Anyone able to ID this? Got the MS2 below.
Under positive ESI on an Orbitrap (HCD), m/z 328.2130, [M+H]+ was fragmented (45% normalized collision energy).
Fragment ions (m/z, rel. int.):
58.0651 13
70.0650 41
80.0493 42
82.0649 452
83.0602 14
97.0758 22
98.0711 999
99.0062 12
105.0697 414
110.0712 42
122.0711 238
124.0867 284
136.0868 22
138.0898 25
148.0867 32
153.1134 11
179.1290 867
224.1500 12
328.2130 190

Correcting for [M+H]+, the parent compound comes out at 328.2130 - 1.0073 = 327.2057 Da.
Note: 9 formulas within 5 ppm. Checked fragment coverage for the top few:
C18H25N5O -0.6 ppm, 100%
C18H33NS2 +0.9 ppm, 27%
C13H25F4N5 +3.4 ppm, 44%
C17H29NO5 +3.5 ppm, 27%
C15H26FN5O2 -4.1 ppm, 100%
Rather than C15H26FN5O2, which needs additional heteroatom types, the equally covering C18H25N5O is selected (-0.6 ppm, RDBE 9).
Here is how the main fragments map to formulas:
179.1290 C9H15N4+, loss of C9H11NO
124.0867 C6H10N3+, loss of C12H16N2O
122.0711 C6H8N3+, loss of C12H18N2O
110.0712 C5H8N3+, loss of C13H18N2O
105.0697 C8H9+, loss of C10H17N5O
98.0711 C4H8N3+, loss of C14H18N2O
82.0649 C5H8N+, loss of C13H18N4O
80.0493 C5H6N+, loss of C13H20N4O
70.0650 C4H8N+, loss of C14H18N4O
Likely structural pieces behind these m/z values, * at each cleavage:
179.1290 *CN1CCN(c2nccn2C)CC1
105.0697 *Cc1ccc(C)cc1
98.0711 *N(*)c1nccn1C
Output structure Cc1ccc(CNC(=O)CN2CCN(c3nccn3C)CC2)cc1, formula C18H25N5O.
